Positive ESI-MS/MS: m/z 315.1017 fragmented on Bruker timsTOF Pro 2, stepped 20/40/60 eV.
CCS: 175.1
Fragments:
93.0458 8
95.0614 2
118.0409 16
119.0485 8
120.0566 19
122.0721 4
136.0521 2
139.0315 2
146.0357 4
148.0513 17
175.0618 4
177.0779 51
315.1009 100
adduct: [M+H]+
formula: C16H15ClN4O
groups: amide, benzene ring, pyridine, aryl chloride
smiles: CC(c1ccc(Cl)cc1)N(C)C(=O)c1ccc2nncn2c1
